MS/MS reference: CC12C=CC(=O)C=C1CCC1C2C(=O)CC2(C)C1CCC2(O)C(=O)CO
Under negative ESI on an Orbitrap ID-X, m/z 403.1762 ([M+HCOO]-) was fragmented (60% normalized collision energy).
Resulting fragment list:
{44.998, 20}
{107.050, 12} <C7H7O->
{121.065, 16} <C8H9O->
{122.037, 24} <C7H6O2->
{123.045, 100} <C7H7O2->
{125.060, 24} <C7H9O2->
{135.045, 12} <C8H7O2->
{135.081, 18} <C9H11O->
{136.052, 44} <C8H8O2->
{137.060, 55} <C8H9O2->
{145.065, 16} <C10H9O->
{149.060, 97} <C9H9O2->
{151.076, 26} <C9H11O2->
{162.068, 17} <C10H10O2->
{163.076, 19} <C10H11O2->
{177.091, 15} <C11H13O2->
{187.076, 10} <C12H11O2->
{284.141, 10} <C18H20O3->
{285.149, 31} <C18H21O3->
{327.160, 12} <C20H23O4->
